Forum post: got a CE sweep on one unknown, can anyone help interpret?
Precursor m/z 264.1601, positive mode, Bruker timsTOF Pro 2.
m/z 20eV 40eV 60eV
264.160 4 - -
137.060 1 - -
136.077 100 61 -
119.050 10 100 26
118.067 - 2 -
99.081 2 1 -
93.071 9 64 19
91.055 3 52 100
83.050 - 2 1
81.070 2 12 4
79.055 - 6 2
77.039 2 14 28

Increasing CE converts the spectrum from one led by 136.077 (C8H10NO+) to one led by 91.055 (C7H7+).
Adduct: [M+H]+
Fragments: 136.077 C8H10NO+; 119.050 C8H7O+; 93.071 C7H9+; 91.055 C7H7+; 81.070 C6H9+; 77.039 C6H5+
Formula: C15H21NO3
Name: N-[4-(2-hydroxyethyl)oxan-4-yl]-4-methylbenzamide
Smiles: c1cc(C(=O)NC2(CCO)CCOCC2)ccc1C
